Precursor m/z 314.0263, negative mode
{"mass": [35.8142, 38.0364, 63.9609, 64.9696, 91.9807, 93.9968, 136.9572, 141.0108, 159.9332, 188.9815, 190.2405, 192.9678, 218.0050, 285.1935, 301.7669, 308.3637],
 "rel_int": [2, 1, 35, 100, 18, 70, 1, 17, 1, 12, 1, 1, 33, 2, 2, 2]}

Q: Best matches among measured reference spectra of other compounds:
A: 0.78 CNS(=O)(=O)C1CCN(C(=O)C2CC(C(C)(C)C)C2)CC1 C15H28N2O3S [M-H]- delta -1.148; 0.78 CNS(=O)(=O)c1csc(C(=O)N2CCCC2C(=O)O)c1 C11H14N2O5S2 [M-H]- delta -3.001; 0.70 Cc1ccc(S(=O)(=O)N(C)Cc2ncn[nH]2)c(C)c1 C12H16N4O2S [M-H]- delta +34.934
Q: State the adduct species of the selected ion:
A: [M-H]-
Q: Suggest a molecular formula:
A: C13H14ClNO4S
Q: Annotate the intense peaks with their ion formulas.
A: 93.9968 CH4NO2S-; 64.9696 HO2S-; 63.9609 O2S-
Q: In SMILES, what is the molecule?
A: CC#CCN(C)S(=O)(=O)c1cc(Cl)c(C)c(C(=O)O)c1
Q: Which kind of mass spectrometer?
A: Bruker timsTOF Pro 2
Q: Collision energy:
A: 60 eV
Q: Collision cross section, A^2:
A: 166.1
